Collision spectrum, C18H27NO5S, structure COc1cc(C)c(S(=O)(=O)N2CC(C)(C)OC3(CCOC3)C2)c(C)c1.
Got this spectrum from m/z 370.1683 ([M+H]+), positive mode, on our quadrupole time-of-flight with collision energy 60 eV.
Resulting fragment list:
(135.0809,100) [C9H11O+]
(91.0549,76) [C7H7+]
(103.0548,74) [C8H7+]
(105.0704,57) [C8H9+]
(77.0394,55) [C6H5+]
(79.0550,55) [C6H7+]
(84.0816,46) [C5H10N+]
(92.0622,26) [C7H8+]
